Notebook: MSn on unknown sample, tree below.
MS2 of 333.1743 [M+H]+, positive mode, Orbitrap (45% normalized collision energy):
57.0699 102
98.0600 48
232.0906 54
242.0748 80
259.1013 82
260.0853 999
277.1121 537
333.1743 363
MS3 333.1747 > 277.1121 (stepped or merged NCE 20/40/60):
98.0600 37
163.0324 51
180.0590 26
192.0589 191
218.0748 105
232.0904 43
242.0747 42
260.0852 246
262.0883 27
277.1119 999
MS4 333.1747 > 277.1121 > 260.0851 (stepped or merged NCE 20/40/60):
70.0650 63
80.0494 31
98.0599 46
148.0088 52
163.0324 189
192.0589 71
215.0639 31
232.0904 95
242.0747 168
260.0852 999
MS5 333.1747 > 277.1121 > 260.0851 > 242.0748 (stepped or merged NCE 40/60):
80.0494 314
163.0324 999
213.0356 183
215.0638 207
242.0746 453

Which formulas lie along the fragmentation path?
C17H25N4OS+ -(C4H8)-> C13H17N4OS+ -(H3N)-> C13H14N3OS+ -(H2O)-> C13H12N3S+
1. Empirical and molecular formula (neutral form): C17H24N4OS
2. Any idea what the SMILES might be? CCc1cc2c(N3CCC(C(=O)NC(C)(C)C)C3)ncnc2s1
3. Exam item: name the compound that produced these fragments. N-tert-butyl-1-{6-ethylthieno[2,3-d]pyrimidin-4-yl}pyrrolidine-3-carboxamide
